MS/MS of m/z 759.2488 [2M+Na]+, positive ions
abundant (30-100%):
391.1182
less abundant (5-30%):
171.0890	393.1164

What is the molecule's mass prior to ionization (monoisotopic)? 368.1292. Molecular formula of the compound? C21H21ClN2O2. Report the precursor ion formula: C42H42Cl2N4NaO4+. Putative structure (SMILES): c1cc2c(cc1Cl)C1(CCO2)CC1C(=O)N(Cc1ccccn1)C1CC1. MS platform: Bruker timsTOF Pro 2. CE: 40 eV. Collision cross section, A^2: 276.3.
